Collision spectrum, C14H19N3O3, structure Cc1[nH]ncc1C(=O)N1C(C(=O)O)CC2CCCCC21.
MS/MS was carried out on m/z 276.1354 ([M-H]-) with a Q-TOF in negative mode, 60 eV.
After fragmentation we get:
81.046 | 0.17 [C4H5N2-]
92.000 | 0.04 [C4N2O-]
93.010 | 0.22 [C4HN2O-]
122.098 | 0.07 [C8H12N-]
168.103 | 1.00 [C9H14NO2-]
215.119 | 0.03 [C13H15N2O-]
